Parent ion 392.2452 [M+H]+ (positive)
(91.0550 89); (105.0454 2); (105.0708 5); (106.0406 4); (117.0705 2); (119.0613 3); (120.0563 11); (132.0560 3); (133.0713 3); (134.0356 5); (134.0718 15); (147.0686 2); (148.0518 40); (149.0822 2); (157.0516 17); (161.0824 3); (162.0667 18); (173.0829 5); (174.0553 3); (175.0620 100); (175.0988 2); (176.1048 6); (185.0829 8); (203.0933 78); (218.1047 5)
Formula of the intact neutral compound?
C23H29N5O
Proper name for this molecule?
N-[(1-benzylcyclopentyl)methyl]-1'-ethyl-1-methyl-1H,1'H-[3,4'-bipyrazole]-4-carboxamide
Candidate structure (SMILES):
CCn1cc(-c2nn(C)cc2C(=O)NCC2(Cc3ccccc3)CCCC2)cn1
Instrument:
Bruker timsTOF Pro 2
Energy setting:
60 eV
CCS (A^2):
203.1
